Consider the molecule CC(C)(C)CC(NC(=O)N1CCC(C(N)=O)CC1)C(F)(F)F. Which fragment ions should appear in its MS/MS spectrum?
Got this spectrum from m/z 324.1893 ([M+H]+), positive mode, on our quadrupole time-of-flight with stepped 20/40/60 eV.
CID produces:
67.055 [30][C5H7+] 84.081 [231][C5H10N+] 94.067 [61] 110.060 [117][C6H8NO+] 112.076 [928][C6H10NO+]
127.087 [168][C6H11N2O+] 138.055 [20][C7H8NO2+] 155.082 [1000][C7H11N2O2+] 307.165 [21][C14H22F3N2O2+] 324.190 [149][C14H25F3N3O2+]
Ion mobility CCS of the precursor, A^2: 171.7
